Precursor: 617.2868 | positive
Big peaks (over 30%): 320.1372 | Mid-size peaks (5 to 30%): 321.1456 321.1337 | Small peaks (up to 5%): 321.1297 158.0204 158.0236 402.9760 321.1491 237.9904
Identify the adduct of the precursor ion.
[2M+Na]+
What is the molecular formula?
C17H19N3O2
Best-matching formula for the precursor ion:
C34H38N6NaO4+
Does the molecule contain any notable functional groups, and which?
amide; aniline nitrogen; benzene ring; pyridine; piperazine
Translate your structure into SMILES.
O=C(Cn1ccccc1=O)N1CCN(c2ccccc2)CC1
MS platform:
Bruker timsTOF Pro 2
Collision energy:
60 eV
Collision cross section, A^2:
248.7
